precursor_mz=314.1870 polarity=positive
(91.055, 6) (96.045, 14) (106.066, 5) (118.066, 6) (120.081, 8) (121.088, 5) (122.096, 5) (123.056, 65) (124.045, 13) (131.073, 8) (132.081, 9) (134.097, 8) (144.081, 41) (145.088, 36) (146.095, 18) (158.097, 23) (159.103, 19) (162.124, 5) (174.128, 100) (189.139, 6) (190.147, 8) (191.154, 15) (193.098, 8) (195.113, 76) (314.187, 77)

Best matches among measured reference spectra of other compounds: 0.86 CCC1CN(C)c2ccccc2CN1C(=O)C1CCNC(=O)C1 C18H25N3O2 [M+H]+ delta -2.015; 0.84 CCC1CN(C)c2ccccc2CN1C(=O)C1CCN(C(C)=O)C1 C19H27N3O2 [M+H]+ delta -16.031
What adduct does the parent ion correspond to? [M+H]+
Enter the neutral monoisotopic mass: 313.1790
Formula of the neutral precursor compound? C18H23N3O2
Main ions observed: 195.113 C10H15N2O2+; 174.128 C12H16N+; 145.088 C10H11N+; 144.081 C10H10N+; 123.056 C6H7N2O+
Anyone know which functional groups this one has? amide; aniline nitrogen; benzene ring
Report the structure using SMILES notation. CCC1CN(C)c2ccccc2CN1C(=O)Cc1cc(C)on1
Instrument: Bruker timsTOF Pro 2
Which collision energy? stepped 20/40/60 eV
Collision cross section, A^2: 171.2
